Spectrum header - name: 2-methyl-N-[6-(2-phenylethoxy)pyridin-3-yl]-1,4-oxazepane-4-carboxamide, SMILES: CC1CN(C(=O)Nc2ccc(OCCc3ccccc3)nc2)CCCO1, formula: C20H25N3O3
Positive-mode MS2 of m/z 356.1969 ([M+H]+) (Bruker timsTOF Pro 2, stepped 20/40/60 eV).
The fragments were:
(77.0396,10)[C6H5+] (79.0553,10)[C6H7+] (103.0551,11)[C8H7+] (105.0705,100)[C8H9+] (116.1077,9)[C6H14NO+] (119.0246,5)[C6H3N2O+] (137.0353,18)[C6H5N2O2+] (241.0978,13)[C14H13N2O2+] (252.1351,11)[C12H18N3O3+] (356.1972,80)[C20H26N3O3+]
